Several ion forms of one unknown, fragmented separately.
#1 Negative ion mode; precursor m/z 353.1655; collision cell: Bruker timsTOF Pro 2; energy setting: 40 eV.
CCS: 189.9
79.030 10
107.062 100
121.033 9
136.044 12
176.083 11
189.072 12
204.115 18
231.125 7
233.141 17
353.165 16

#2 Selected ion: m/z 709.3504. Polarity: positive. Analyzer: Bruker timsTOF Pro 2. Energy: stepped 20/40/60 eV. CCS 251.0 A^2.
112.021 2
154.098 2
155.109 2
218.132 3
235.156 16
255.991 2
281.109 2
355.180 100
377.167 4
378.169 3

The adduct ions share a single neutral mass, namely 354.1728 from 353.1655 as [M-H]-, 354.1716 from 709.3504 as [2M+H]+.
Question: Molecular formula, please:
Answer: C16H26N4O3S
Question: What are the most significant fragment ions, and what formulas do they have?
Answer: from the [2M+H]+ precursor, 355.180 C16H27N4O3S+; 235.156 C12H19N4O+
Question: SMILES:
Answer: CCc1ncncc1C(=O)NC1CCN(S(=O)(=O)C(C)(C)C)CC1
